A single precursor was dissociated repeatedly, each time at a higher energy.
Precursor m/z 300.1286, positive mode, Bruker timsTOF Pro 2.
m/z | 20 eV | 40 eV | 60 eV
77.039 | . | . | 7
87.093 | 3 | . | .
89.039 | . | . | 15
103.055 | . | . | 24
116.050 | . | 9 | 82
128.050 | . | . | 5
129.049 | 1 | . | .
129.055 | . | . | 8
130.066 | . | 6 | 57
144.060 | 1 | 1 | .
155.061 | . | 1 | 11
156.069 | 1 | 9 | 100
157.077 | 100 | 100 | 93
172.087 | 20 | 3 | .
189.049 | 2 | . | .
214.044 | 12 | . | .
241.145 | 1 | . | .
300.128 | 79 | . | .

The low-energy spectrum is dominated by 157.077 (C10H9N2+), the high-energy spectrum by 156.069 (C10H8N2+).
Q: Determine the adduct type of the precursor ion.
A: [M+H]+
Q: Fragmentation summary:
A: 214.044 C11H8N3S+, 172.087 C10H10N3+, 157.077 C10H9N2+, 156.069 C10H8N2+, 155.061 C10H7N2+, 89.039 C7H5+
Q: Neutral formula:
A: C15H17N5S
Q: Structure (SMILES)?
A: CC(C)c1nsc(NCc2ccccc2-c2ncc[nH]2)n1
